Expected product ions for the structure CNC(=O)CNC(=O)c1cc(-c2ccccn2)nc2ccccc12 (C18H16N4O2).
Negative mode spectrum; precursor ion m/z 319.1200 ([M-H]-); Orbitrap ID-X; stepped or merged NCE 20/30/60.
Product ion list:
Strong, above 30% of base peak:
113.0354; 319.1201
Medium, 5-30%:
41.9983; 85.0405; 205.0771; 223.0877
Weak, below 5%:
244.0880; 262.0984; 288.0780
